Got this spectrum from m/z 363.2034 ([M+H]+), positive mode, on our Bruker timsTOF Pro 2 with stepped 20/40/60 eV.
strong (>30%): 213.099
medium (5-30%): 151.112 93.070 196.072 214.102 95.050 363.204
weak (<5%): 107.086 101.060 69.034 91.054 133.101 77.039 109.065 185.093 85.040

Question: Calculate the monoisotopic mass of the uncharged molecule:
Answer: 362.1954
Question: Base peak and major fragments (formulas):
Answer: 213.099 C8H13N4O3+; 196.072 C8H10N3O3+; 151.112 C10H15O+; 95.050 C6H7O+; 93.070 C7H9+
Question: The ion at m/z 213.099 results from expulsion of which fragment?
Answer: C10H14O
Question: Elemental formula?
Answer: C18H26N4O4
Question: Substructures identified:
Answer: amide, alcohol, methoxy
Question: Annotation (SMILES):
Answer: COC1COCC1n1cc(C(=O)NC23CC4CC(CC(O)(C4)C2)C3)nn1
